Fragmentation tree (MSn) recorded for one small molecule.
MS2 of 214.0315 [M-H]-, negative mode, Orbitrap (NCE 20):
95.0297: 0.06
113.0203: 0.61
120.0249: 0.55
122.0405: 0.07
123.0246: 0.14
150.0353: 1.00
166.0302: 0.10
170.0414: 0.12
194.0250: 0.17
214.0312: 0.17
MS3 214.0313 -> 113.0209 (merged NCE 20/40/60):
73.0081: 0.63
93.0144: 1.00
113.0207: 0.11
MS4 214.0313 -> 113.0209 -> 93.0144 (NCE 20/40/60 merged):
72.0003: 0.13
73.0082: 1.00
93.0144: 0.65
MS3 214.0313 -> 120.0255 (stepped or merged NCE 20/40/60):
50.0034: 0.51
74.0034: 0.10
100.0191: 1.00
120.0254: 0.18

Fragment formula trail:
C9H6F2NO3- -(C3H3NO3)-> C6H3F2- -(FH)-> C6H2F-
C9H6F2NO3- -(C2H3FO3)-> C7H3FN-
{"formula": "C9H7F2NO3", "smiles": "O=C(O)CNC(=O)c1ccc(F)cc1F", "name": "2-[(2,4-difluorophenyl)formamido]acetic acid"}
